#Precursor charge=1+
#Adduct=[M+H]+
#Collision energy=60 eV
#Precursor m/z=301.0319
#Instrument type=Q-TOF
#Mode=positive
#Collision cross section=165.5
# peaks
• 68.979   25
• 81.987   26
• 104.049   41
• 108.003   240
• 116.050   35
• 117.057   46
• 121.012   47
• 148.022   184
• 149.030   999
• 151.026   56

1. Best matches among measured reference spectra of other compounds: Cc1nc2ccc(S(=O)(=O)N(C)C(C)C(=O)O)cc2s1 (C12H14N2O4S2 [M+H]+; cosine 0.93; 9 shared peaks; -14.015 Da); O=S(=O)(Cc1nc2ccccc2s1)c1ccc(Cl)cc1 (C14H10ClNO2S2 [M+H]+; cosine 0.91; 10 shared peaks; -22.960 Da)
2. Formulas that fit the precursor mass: C9H12ClF2N2O3P (+1.4 ppm), C11H12N2O4S2 (+2.6 ppm), C11H5ClN8O (-9.5 ppm); 72 CHNOPSFCl formulas within 10 ppm
3. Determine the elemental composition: C11H12N2O4S2
4. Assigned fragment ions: 149.030 C8H7NS+; 148.022 C8H6NS+
5. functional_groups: carboxylic acid, sulfonamide, benzene ring, thiazole
6. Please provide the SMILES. Cc1nc2ccc(S(=O)(=O)N(C)CC(=O)O)cc2s1
